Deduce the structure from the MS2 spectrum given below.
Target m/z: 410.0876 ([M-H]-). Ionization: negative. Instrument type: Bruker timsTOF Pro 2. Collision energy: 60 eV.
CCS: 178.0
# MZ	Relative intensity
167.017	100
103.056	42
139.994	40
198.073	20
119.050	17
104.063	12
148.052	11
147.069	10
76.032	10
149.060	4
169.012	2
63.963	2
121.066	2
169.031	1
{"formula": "C19H19F2NO5S", "smiles": "O=C(O)CCc1ccc(S(=O)(=O)N2CCCc3cc(OC(F)F)ccc32)cc1"}
